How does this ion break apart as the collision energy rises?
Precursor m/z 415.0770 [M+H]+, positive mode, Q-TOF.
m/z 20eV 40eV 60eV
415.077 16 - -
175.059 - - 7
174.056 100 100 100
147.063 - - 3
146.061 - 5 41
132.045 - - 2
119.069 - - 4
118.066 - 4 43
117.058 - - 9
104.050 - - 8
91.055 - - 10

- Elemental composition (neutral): C19H19BrN4O2
- Structure, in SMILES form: O=C1CCc2cc(C(=O)N3CCN(c4ccc(Br)cn4)CC3)ccc2N1
